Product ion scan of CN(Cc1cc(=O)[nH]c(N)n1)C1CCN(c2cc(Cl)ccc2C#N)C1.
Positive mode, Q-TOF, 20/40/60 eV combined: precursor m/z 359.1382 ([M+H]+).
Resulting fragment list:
peak 123.056 I=71
peak 135.995 I=56
peak 138.011 I=60
peak 154.085 I=57
peak 163.006 I=270
peak 165.022 I=130
peak 169.076 I=109
peak 170.083 I=55
peak 188.027 I=370
peak 203.038 I=123
peak 205.053 I=322
peak 359.139 I=1000
Ion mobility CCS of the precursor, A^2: 182.0
